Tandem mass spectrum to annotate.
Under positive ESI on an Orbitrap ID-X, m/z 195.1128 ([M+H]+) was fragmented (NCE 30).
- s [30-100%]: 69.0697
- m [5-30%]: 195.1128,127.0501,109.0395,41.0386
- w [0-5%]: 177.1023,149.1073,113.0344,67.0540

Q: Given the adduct [M+H]+, what is the neutral mass? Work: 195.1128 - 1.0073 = 194.1055 Da.
A 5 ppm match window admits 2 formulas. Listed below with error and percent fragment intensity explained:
C10H14N2O2 0.0 ppm, 100%
C5H15ClN6 +4.4 ppm, 73%
Peak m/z 177.1023 is consistent with C10H13N2O+, a subformula of C10H14N2O2 but not of C5H15ClN6.
The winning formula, C10H14N2O2, shows a 0.0 ppm deviation and RDBE 5.
What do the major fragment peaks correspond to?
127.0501 C5H7N2O2+, loss of C5H8
109.0395 C5H5N2O+, loss of C5H10O
69.0697 C5H9+, loss of C5H6N2O2
67.0540 C5H7+, loss of C5H8N2O2
41.0386 C3H5+, loss of C7H10N2O2
Final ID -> n1c(C(=O)O)cc(C)n1C(C)C1CC1 | C10H14N2O2
Because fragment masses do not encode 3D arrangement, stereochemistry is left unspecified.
